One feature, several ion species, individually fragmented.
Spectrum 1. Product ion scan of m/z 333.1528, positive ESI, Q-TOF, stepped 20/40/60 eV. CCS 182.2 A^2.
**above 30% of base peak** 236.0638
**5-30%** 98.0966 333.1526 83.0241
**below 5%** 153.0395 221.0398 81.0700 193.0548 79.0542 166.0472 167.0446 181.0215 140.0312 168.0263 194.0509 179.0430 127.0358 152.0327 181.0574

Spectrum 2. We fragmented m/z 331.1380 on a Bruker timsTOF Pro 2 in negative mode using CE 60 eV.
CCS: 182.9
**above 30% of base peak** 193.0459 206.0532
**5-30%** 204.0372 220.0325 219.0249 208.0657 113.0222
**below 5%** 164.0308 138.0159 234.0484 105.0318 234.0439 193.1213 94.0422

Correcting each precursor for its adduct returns 332.1455 from 333.1528 as [M+H]+, 332.1453 from 331.1380 as [M-H]-.
Q: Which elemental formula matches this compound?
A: C17H18F2N4O
Q: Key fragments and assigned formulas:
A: from the [M-H]- precursor, 220.0325 C10H4F2N3O-, 206.0532 C10H6F2N3-, 204.0372 C10H4F2N3-, 164.0308 C9H4F2N-, 113.0222 C6H3F2-
Q: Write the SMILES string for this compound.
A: Cn1nc(-c2cc(F)cc(F)c2)cc1NC(=O)N1CCCC2CC21
